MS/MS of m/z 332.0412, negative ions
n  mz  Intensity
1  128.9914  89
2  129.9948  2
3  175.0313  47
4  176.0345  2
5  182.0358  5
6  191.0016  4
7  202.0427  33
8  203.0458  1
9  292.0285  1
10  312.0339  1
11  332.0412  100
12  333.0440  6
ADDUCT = [M-H]-
FORMULA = C16H10ClF2N3O
RDBE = 12
SMILES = O=C(Nc1cnn(-c2ccccc2F)c1)c1cc(Cl)ccc1F
INSTRUMENT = Bruker timsTOF Pro 2
COLLISION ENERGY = stepped 20/40/60 eV
CCS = 176.5
